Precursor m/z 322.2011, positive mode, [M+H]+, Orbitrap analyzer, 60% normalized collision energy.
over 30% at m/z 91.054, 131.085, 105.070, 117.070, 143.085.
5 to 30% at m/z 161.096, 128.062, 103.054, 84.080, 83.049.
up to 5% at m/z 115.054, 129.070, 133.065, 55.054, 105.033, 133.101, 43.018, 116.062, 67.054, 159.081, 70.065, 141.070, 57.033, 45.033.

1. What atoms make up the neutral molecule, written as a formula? C18H27NO4
2. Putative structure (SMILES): COCCC(C)(O)CNC(=O)C1(c2ccccc2)CCOCC1
